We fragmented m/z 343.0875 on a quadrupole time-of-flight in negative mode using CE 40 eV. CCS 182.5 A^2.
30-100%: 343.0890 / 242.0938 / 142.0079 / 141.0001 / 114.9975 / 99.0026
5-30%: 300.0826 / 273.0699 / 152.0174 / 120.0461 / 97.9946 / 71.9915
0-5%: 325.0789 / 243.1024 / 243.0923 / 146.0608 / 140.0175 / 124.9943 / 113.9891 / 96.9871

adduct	[M-H]-
formula	C16H16N4O3S
name	2-(1-benzoylpyrrolidine-2-amido)-1,3-thiazole-5-carboxamide
smiles	NC(=O)c1cnc(NC(=O)C2CCCN2C(=O)c2ccccc2)s1
